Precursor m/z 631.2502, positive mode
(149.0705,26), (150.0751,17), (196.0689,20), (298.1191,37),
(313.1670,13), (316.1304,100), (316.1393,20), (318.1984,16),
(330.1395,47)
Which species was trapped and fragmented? [2M+H]+
Give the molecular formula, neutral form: C16H17N3O4
Give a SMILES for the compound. COc1cc(NC(=O)c2cnn3c2CCCC3)ccc1C(=O)O
Compound: 2-methoxy-4-{4H,5H,6H,7H-pyrazolo[1,5-a]pyridine-3-amido}benzoic acid
Which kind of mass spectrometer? Bruker timsTOF Pro 2
Which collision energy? 20/40/60 eV combined
CCS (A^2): 269.3
